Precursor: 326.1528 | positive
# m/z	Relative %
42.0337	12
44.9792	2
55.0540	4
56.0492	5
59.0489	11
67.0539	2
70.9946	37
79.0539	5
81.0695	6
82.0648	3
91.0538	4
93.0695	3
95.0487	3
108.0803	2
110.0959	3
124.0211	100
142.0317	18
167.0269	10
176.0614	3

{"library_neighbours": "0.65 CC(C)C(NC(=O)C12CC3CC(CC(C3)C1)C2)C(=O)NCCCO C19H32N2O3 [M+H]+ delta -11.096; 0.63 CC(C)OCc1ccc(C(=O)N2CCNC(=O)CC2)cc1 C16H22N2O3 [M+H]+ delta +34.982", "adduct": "[M+H]+", "candidate_formulas": "C10H24ClN7OS (+1.1 ppm), C15H23N3O3S (-1.5 ppm), C9H24N7O2PS (+1.7 ppm), C17H24ClNO3 (+3.2 ppm); 16 CHNOPSFCl formulas within 5 ppm", "formula": "C15H23N3O3S", "precursor_ion": "C15H24N3O3S+", "fragments": "142.0317 C6H8NOS+; 124.0211 C6H6NS+; 42.0337 C2H4N+", "smiles": "s1cc(CNC(=O)N2CCC3(CCO3)CC2)nc1C(C)OC", "instrument": "Orbitrap ID-X", "collision_energy": "NCE 60%"}
